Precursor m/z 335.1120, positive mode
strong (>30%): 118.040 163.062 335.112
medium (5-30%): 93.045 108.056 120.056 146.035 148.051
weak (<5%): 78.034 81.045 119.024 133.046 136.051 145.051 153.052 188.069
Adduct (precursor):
[M+H]+
What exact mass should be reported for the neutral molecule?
334.1041
Formula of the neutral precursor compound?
C16H13F3N4O
Main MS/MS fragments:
163.062 C7H7N4O+, 148.051 C7H6N3O+, 146.035 C7H4N3O+, 120.056 C6H6N3+, 118.040 C6H4N3+
Translate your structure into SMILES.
CC(NC(=O)c1ccc2nncn2c1)c1cccc(C(F)(F)F)c1
Instrument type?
Bruker timsTOF Pro 2
Collision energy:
20/40/60 eV combined
CCS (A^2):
182.5
